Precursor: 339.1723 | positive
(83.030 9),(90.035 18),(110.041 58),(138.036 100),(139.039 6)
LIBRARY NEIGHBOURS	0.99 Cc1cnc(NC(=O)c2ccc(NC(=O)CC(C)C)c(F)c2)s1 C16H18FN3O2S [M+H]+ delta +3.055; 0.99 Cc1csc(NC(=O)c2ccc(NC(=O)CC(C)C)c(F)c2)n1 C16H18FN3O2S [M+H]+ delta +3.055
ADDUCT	[M+H]+
NEUTRAL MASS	338.1642
CANDIDATE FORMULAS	C20H22F4 (-2.2 ppm), C17H23FN2O4 (+2.5 ppm), C15H20F2N6O (-4.9 ppm), C7H22ClF3N10 (-5.7 ppm); 46 CHNOPSFCl formulas within 10 ppm
FORMULA	C17H23FN2O4
FRAGMENTS	138.036 C7H5FNO+, 110.041 C6H5FN+
GROUPS	carboxylic acid, amide, benzene ring, aryl fluoride
SMILES	CC(C)CC(=O)Nc1ccc(C(=O)NC(C(=O)O)C(C)C)cc1F
INSTRUMENT	Bruker timsTOF Pro 2
COLLISION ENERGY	60 eV
CCS	211.8
